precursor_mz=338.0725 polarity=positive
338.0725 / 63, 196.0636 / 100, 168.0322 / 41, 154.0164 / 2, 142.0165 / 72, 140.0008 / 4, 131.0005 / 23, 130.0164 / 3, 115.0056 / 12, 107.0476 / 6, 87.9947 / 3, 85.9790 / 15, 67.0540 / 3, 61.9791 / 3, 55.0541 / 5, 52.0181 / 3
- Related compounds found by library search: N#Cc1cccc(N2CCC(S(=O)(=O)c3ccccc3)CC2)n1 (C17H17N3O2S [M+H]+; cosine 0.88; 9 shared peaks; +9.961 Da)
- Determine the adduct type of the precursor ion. [M+H]+
- Predicted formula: C15H16ClN3O2S
- Deduced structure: O=S(=O)(c1ccccc1)C1CCN(c2ncc(Cl)cn2)CC1
- Proper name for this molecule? 2-[4-(Benzenesulfonyl)piperidin-1-yl]-5-chloropyrimidine
- Instrument: Orbitrap ID-X, MSn scans merged into one pseudo-MS2
- Collision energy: stepped or merged NCE 20/30/40/60
